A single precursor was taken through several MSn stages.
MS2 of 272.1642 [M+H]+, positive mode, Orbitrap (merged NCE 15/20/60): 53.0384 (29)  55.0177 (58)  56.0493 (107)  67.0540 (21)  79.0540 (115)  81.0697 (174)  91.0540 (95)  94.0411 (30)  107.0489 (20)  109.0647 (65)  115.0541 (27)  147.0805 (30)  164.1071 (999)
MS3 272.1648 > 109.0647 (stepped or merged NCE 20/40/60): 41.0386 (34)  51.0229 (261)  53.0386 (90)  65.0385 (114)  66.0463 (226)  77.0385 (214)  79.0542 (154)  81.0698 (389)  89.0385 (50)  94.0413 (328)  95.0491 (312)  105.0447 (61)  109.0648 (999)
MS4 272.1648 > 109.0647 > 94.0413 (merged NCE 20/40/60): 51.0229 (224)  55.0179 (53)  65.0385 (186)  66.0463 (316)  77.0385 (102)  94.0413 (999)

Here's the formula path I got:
C17H22NO2+ -(C10H13NO)-> C7H9O+ -(CH3)-> C6H6O+
{"formula": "C17H21NO2", "smiles": "c1(C2(NC(=O)C3CC3C3CC3)CC2)ccc(OC)cc1"}
